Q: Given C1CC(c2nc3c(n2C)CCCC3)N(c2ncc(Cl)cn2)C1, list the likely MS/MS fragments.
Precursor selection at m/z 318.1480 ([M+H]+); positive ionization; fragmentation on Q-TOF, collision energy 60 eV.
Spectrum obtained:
161.108=1.00
189.139=0.44
182.048=0.33
146.085=0.27
173.108=0.27
174.115=0.22
175.123=0.22
133.077=0.20
135.092=0.16
149.108=0.13
112.991=0.13
167.025=0.11
Collision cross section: 175.7
